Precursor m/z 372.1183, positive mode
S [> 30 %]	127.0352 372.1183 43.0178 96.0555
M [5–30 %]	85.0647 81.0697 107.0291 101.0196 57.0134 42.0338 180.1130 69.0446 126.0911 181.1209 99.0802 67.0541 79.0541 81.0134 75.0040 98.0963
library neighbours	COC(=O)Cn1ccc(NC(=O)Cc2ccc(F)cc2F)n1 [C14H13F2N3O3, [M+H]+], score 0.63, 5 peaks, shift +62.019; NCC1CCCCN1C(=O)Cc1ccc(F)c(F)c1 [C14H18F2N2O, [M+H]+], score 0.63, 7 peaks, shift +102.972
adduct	[M+H]+
candidate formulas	C21H22ClNOS (-0.1 ppm), C15H21ClF3NO4 (-0.3 ppm), C16H19F2N3O3S (-1.3 ppm), C12H23Cl2N5O4 (-4.5 ppm); 56 CHNOPSFCl formulas within 5 ppm
formula	C16H19F2N3O3S
fragments	127.0352 C7H5F2+, 96.0555 C4H6N3+, 85.0647 C5H9O+, 81.0697 C6H9+, 43.0178 C2H3O+
groups	sulfonamide; benzene ring; pyrazole; aryl fluoride
smiles	O=S(=O)(Cc1cc(F)ccc1F)Nc1cnn(CC2CCCCO2)c1
instrument	Orbitrap ID-X, MSn scans merged into one pseudo-MS2
collision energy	stepped or merged NCE 20/40/45/60
